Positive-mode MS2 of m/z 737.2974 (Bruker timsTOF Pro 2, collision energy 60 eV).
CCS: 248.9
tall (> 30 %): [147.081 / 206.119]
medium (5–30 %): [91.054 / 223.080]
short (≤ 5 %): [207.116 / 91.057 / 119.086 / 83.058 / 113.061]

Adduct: [2M+H]+
Formula: C17H19F3N4O2
Groups: urea, benzene ring, pyrazole, trifluoromethyl
Smiles: Cn1cc(C(NC(=O)NC2CCCOc3ccccc32)C(F)(F)F)cn1
Name: 1-(2,3,4,5-tetrahydro-1-benzoxepin-5-yl)-3-[2,2,2-trifluoro-1-(1-methyl-1H-pyrazol-4-yl)ethyl]urea
